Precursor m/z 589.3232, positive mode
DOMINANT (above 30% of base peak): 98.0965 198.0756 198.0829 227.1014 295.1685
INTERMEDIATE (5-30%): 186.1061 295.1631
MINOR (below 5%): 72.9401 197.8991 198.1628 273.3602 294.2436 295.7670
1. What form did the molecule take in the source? [2M+H]+
2. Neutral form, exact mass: 294.1580
3. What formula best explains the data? C15H22N2O4
4. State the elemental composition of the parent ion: C30H45N4O8+
5. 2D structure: C1C(=O)N(C2CCCC2)CC1C(=O)N1CCC(C(=O)O)C1
6. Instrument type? Bruker timsTOF Pro 2
7. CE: 60 eV
8. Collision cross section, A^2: 226.4
